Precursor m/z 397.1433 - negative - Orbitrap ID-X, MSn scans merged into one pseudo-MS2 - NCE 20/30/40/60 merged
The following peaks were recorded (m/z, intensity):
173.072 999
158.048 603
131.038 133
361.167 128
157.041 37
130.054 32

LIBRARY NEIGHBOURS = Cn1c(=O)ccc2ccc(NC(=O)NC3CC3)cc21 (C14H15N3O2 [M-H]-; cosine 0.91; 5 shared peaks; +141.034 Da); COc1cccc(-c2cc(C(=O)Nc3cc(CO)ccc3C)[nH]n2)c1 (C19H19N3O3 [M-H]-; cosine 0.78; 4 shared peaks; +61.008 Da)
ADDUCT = [M+Cl]-
CANDIDATE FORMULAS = C11H20F2N10O2 (+0.1 ppm), C21H22N4O2 (-1.0 ppm), C13H24ClFN8O (-1.8 ppm), C18H23FN4O3 (-4.2 ppm); 33 CHNOPSFCl formulas within 5 ppm
FORMULA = C21H22N4O2
SMILES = Cn1c(=O)ccc2ccc(NC(=O)NCCN3CCc4ccccc43)cc21
